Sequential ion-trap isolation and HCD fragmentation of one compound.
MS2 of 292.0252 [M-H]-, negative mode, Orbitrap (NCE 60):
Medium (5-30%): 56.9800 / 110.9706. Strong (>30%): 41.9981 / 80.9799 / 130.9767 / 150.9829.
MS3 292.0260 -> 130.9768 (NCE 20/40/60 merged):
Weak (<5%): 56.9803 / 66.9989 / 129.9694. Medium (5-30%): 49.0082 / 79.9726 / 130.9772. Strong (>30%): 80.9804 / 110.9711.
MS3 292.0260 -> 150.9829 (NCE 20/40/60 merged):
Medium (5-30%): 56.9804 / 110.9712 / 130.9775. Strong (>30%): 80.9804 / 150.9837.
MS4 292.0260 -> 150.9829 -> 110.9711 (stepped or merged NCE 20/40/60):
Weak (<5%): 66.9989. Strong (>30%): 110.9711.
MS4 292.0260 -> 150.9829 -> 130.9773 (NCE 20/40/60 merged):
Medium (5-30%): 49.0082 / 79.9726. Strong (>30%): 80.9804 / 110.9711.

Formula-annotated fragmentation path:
C11H9F3NO3S- -(C6H8FNO3)-> C5HF2S-
C11H9F3NO3S- -(C6H7NO3)-> C5H2F3S- -(F2H2)-> C5FS-
C11H9F3NO3S- -(C6H7NO3)-> C5H2F3S- -(FH)-> C5HF2S-
1. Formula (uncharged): C11H10F3NO3S
2. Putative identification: 1-({[4-(trifluoromethyl)thiophen-3-yl]formamido}methyl)cyclopropane-1-carboxylic acid
3. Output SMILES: O=C(NCC1(C(=O)O)CC1)c1cscc1C(F)(F)F
